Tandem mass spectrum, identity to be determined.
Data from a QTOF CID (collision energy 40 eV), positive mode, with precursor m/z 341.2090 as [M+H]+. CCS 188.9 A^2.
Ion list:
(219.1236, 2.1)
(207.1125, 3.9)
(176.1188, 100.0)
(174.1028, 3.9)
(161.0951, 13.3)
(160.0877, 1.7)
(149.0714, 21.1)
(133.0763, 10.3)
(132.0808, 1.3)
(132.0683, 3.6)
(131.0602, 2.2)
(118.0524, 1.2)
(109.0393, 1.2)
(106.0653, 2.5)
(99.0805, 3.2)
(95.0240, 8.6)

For [M+H]+ the neutral molecule weighs 341.2090 - 1.0073 = 340.2017.
Formula: C18H24N6O, +1.7 ppm, RDBE 10 (one of 34 candidates at 10 ppm).
Fragment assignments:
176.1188 C10H14N3+, loss of C8H11N3O
174.1028 C10H12N3+, loss of C8H13N3O
149.0714 C8H9N2O+, loss of C10H16N4
133.0763 C8H9N2+, loss of C10H16N4O
95.0240 C4H3N2O+, loss of C14H22N4
Putative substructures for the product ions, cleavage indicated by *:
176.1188 *CCCC(*)c1ccc(N(C)C)nn1
174.1028 *CCCC(*)c1ccc(N(C)C)nn1
149.0714 *C(=O)c1cnn(C2CCC2)c1
95.0240 *C(=O)c1cnn(*)c1
Assigned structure c1c(C(=O)N2CCCC2c2ccc(N(C)C)nn2)cnn1C1CCC1; molecular formula C18H24N6O.
